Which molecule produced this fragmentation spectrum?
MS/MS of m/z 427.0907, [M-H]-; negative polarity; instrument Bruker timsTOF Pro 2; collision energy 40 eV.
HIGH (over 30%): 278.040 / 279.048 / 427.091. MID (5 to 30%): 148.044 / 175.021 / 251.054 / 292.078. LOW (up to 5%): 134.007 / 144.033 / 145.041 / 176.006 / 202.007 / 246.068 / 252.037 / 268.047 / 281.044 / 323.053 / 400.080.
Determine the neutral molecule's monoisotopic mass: 428.0977. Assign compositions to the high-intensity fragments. 278.040 C15H8N3OS-; 176.006 C8H4N2OS-; 148.044 C5H10NO2S-; 134.007 C7H4NS-. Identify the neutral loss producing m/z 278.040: C5H11NO2S. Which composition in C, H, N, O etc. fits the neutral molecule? C20H20N4O3S2. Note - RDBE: 13. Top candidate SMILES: O=C(Nc1nc(-c2ccccn2)cs1)c1cccc(S(=O)(=O)N2CCCCC2)c1.
